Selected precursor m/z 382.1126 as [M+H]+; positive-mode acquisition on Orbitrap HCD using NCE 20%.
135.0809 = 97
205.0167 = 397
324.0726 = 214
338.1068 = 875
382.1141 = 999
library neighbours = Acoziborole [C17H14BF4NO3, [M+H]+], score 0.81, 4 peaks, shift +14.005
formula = C19H17BClN3O3
fragments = 338.1068 C19H17ClN3O+, 205.0167 C10H6ClN2O+, 135.0809 C9H11O+
smiles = CC1(C)OB(O)c2cc(NC(=O)c3ccc(-n4cccn4)cc3Cl)ccc21
